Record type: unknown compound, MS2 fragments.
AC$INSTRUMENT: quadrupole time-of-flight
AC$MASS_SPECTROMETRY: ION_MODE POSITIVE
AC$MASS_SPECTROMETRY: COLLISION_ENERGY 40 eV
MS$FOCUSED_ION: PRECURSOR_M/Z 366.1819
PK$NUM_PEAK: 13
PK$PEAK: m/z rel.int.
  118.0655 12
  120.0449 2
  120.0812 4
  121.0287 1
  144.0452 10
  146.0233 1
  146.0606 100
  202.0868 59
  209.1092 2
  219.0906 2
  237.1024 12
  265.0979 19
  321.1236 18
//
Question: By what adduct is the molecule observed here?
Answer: [M+H]+
Question: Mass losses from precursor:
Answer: C2H7N (dimethylamine or ethylamine) to 321.1236
Question: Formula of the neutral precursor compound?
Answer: C21H23N3O3
Question: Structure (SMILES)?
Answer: CCNC(=O)c1cccc(NC(=O)c2ccc3c(c2)CCN3C(=O)CC)c1
